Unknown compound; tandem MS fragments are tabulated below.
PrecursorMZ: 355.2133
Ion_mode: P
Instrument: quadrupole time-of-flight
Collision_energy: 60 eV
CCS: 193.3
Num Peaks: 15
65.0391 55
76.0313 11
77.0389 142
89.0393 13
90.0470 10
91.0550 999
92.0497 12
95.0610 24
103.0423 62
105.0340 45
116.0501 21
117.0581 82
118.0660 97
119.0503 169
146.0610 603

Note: [M+H]+ assumed; M = 355.2133 - 1.0073 = 354.2060 Da.
Accurate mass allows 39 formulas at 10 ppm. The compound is C20H26N4O2 (+1.3 ppm, 10 rings plus double bonds).
Candidate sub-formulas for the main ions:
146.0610 C9H8NO+, loss of C11H19N3O
119.0503 C8H7O+, loss of C12H20N4O
118.0660 C8H8N+, loss of C12H19N3O2
117.0581 C8H7N+, loss of C12H20N3O2
103.0423 C7H5N+, loss of C13H22N3O2
91.0550 C7H7+, loss of C13H20N4O2; benzyl/tropylium
77.0389 C6H5+, loss of C14H22N4O2; phenyl
Fragment-to-structure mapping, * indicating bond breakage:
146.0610 *Cc1ccc(OC)c(C#N)c1
119.0503 *Cc1ccc(OC)c(*)c1
118.0660 *Cc1ccc(*)c(C#N)c1
117.0581 *Cc1ccc(*)c(C#N)c1
In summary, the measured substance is CCOCC1CN(Cc2ccc(OC)c(C#N)c2)CC1c1cnn(C)c1, of composition C20H26N4O2.
